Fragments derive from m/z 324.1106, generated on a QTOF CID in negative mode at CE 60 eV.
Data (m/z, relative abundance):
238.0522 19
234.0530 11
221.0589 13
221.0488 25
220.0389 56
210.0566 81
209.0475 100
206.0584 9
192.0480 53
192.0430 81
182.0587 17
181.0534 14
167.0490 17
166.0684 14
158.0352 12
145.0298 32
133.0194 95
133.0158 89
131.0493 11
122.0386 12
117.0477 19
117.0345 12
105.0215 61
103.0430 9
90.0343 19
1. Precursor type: [M-H]-
2. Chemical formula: C16H15N5O3
3. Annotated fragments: 192.0480 C13H6NO-, 103.0430 C7H5N-
4. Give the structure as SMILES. COc1cccc(C(=O)Nc2cccc(-c3nnn[nH]3)c2)c1OC
